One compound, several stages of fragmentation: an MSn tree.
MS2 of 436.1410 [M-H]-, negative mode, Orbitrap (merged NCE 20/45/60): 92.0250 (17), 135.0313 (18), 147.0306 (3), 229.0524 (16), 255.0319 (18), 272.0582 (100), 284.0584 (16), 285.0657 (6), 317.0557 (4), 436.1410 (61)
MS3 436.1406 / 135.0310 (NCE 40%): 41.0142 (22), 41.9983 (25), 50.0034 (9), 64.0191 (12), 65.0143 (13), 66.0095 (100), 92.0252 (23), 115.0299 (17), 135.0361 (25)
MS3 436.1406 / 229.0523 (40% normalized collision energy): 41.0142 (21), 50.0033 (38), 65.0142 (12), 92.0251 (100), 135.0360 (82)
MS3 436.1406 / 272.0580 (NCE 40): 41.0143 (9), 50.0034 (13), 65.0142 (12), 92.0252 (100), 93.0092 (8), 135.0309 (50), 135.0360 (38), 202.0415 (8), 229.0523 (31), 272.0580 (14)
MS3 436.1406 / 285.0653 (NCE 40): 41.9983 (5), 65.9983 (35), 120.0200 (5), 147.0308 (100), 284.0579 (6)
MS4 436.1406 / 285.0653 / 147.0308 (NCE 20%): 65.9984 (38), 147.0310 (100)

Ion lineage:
C22H19FN5O4-, minus C17H16FNO3 gives C5H3N4O-
C22H19FN5O4-, minus C7H13FO3 gives C15H6N5O-
Formula	C22H20FN5O4
Smiles	COc1ccc(CCNc2ncc3c(=O)n(-c4cccc(F)c4)c(=O)[nH]c3n2)cc1OC
